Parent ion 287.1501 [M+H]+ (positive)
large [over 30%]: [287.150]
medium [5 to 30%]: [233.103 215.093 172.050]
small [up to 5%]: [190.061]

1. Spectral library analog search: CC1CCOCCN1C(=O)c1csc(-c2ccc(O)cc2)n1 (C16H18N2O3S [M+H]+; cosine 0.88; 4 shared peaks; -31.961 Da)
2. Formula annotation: C15H18N4O2
3. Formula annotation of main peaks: 233.103 C11H13N4O2+; 215.093 C11H11N4O+; 172.050 C9H6N3O+
4. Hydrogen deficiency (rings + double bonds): 9
5. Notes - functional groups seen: amide; pyridine; pyrazole
6. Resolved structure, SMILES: CC1CCOCCN1C(=O)c1ccnc(-n2cccn2)c1
7. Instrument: Orbitrap ID-X
8. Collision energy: NCE 20%
